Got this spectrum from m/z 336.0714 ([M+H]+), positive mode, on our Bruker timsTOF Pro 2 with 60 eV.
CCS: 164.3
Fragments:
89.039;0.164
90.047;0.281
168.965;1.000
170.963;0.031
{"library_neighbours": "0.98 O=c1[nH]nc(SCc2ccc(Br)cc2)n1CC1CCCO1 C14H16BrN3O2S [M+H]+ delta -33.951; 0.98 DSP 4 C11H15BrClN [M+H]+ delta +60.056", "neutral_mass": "335.0633", "formula": "C15H18BrN3O", "fragments": "168.965 C7H6Br+, 90.047 C7H6+, 89.039 C7H5+", "groups": "amide; benzene ring; imidazole; aryl bromide", "smiles": "CCC(=O)N(CCn1ccnc1)Cc1ccccc1Br", "name": "N-[(2-bromophenyl)methyl]-N-[2-(1H-imidazol-1-yl)ethyl]propanamide"}
